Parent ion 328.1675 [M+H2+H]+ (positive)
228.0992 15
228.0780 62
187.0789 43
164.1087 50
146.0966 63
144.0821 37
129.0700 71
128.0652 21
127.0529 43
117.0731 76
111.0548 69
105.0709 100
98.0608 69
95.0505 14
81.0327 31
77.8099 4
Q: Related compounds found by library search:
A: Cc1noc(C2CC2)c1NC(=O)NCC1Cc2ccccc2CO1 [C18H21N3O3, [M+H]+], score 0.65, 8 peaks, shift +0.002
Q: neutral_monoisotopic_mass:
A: 325.1460
Q: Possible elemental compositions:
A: C15H23N3O3S (-4.4 ppm), C9H21FN7O3P (+5.6 ppm), C15H20F5NO (-5.9 ppm), C12H20N7O2P (+9.1 ppm), C13H28NO4PS (-9.5 ppm); 37 CHNOPSFCl formulas within 10 ppm
Q: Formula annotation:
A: C15H23N3O3S
Q: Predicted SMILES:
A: Cc1ccccc1CNC(=O)N1CCC(NS(C)(=O)=O)CC1
Q: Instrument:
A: Bruker timsTOF Pro 2
Q: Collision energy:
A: 40 eV
